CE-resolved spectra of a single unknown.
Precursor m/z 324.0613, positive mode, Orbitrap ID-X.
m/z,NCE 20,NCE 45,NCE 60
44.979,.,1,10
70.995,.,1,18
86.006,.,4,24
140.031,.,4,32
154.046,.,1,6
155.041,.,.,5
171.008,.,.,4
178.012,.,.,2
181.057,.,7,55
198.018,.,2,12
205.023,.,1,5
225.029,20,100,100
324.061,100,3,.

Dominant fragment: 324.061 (C14H12F2N3O2S+) at low energy, 225.029 (C10H7F2N2S+) at high energy.
What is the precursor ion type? [M+H]+. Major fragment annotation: 225.029 C10H7F2N2S+; 86.006 C3H4NS+. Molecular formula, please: C14H11F2N3O2S. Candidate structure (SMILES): O=C1CCC(=O)N1Cc1csc(Nc2c(F)cccc2F)n1.
